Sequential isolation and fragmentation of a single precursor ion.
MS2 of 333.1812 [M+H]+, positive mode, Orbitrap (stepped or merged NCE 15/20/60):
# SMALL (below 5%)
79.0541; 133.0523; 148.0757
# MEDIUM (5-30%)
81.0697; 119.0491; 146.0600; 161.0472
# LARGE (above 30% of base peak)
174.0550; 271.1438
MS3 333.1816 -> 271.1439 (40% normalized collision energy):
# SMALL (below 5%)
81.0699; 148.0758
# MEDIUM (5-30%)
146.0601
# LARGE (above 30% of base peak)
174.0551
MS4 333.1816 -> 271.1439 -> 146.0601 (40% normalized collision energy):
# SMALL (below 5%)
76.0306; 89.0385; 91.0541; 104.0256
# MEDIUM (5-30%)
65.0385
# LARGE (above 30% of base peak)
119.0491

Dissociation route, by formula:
C18H25N2O4+ -(C2H6O2)-> C16H19N2O2+ -(C7H11NO)-> C9H8NO+
- Write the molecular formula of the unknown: C18H24N2O4
- Give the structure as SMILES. COc1ccc2cc(C(=O)NCC3(OCCO)CCCC3)[nH]c2c1
- Name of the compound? N-((1-(2-hydroxyethoxy)cyclopentyl)methyl)-6-methoxy-1H-indole-2-carboxamide
